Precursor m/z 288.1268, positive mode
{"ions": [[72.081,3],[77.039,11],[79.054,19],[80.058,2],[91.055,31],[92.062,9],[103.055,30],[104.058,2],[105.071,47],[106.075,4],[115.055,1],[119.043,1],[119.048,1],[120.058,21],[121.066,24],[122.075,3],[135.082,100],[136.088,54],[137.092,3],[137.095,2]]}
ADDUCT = [M+H]+
FORMULA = C13H21NO4S
PRECURSOR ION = C13H22NO4S+
DIAGNOSTIC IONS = 77.039 = phenyl
GROUPS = alcohol; methoxy; sulfonamide; benzene ring
SMILES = c1c(C)c(OC)cc(S(=O)(=O)NC(CC)CO)c1C
INSTRUMENT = Bruker timsTOF Pro 2
COLLISION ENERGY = 40 eV
CCS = 163.2
